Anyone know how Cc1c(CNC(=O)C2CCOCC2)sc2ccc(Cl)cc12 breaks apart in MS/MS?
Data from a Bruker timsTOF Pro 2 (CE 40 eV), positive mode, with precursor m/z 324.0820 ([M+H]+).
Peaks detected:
[67.055, 0.03](C5H7+) [85.065, 0.11](C5H9O+) [97.066, 0.04](C6H9O+) [113.061, 0.03](C6H9O2+) [159.027, 0.03](C10H7S+) [160.035, 0.32](C10H8S+) [162.024, 0.05] [195.004, 1.00](C10H8ClS+)
